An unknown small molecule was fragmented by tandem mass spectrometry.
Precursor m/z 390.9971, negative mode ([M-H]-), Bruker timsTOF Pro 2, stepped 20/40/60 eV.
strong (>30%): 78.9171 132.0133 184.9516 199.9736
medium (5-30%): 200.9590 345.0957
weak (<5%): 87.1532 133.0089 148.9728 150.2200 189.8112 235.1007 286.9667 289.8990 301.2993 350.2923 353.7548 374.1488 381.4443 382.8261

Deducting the [M-H]- adduct from the precursor gives 390.9971 + 1.0073 = 392.0044 Da.
Elemental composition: C13H17BrN2O5S, +0.6 ppm, RDBE 6.
Sub-formulas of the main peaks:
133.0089 C3H5N2O2S-, loss of C10H11BrO3
132.0133 C4H6NO2S-, loss of C9H10BrNO3
Q: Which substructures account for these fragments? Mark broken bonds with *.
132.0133 *NC1CS(=O)(=O)CC1*
The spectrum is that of 1-(2-bromo-4-methoxyphenyl)-3-(4-methoxy-1,1-dioxo-1lambda6-thiolan-3-yl)urea, C13H17BrN2O5S, SMILES COc1ccc(NC(=O)NC2CS(=O)(=O)CC2OC)c(Br)c1.
